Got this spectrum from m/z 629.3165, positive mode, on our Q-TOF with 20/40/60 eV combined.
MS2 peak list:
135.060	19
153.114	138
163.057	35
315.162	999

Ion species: [2M+H]+. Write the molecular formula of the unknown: C17H19FN4O. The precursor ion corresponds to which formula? C34H39F2N8O2+. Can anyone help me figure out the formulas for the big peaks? 315.162 C17H20FN4O+. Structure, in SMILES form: CCc1nnc2n1CCN(C(=O)C1CC1c1cccc(F)c1)C2. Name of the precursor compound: 3-ethyl-7-[2-(3-fluorophenyl)cyclopropanecarbonyl]-5H,6H,7H,8H-[1,2,4]triazolo[4,3-a]pyrazine.
